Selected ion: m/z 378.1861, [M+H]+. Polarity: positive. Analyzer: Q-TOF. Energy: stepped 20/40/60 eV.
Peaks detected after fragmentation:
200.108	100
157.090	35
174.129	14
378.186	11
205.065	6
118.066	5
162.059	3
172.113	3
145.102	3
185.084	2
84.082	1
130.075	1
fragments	200.108 C13H14NO+; 174.129 C12H16N+; 157.090 C11H11N+
formula	C19H27N3O3S
rdbe	8
groups	amide, sulfonamide, benzene ring, indole, piperidine
smiles	CC(C)(C)c1ccc2cc(C(=O)NC3CCCN(S(C)(=O)=O)C3)[nH]c2c1
